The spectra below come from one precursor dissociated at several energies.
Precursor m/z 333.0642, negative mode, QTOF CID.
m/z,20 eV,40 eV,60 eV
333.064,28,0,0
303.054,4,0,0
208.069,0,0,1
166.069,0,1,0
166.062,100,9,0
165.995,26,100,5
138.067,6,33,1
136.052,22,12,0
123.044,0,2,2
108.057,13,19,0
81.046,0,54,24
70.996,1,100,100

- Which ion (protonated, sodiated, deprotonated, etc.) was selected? [M-H]-
- Assign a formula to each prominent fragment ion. 166.062 C7H8N3O2-, 165.995 C5H3F3NS-, 138.067 C6H8N3O-, 136.052 C6H6N3O-, 108.057 C5H6N3-, 81.046 C4H5N2-
- Which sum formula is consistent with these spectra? C12H13F3N4O2S
- Suggested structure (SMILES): Cc1nc(C(F)(F)F)sc1C(=O)NC(CO)c1ccnn1C
